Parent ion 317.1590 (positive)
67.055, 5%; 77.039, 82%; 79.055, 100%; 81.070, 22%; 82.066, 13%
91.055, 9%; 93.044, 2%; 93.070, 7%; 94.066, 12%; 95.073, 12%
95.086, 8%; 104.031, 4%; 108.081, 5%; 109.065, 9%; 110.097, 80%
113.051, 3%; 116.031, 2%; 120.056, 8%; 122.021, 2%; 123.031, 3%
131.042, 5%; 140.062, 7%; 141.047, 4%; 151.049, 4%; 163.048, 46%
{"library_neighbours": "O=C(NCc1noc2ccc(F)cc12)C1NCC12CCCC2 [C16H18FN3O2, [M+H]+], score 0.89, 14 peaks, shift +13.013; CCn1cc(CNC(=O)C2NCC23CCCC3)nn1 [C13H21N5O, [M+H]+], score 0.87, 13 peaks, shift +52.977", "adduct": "[M+H]+", "neutral_mass": "316.1511", "candidate_formulas": "C14H19F3N4O (+2.0 ppm), C14H27F3S2 (+3.5 ppm), C16H22F2O4 (+9.8 ppm); 38 CHNOPSFCl formulas within 10 ppm", "formula": "C14H19F3N4O", "fragments": "110.097 C7H12N+; 79.055 C6H7+; 77.039 C6H5+", "groups": "amide; secondary amine; pyrazole; trifluoromethyl", "smiles": "Cn1ncc(C(F)(F)F)c1CNC(=O)C1NCC12CCCC2", "name": "N-{[1-methyl-4-(trifluoromethyl)-1H-pyrazol-5-yl]methyl}-2-azaspiro[3.4]octane-1-carboxamide", "instrument": "Bruker timsTOF Pro 2", "collision_energy": "60 eV", "ccs": "171.5"}
